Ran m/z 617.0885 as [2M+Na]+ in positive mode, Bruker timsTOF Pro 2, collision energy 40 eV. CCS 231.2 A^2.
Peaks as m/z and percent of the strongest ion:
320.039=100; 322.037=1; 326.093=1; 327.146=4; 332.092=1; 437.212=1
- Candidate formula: C13H15NO3S2
- Write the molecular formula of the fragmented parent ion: C26H30N2NaO6S4+
- Fragment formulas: 320.039 C13H15NNaO3S2+
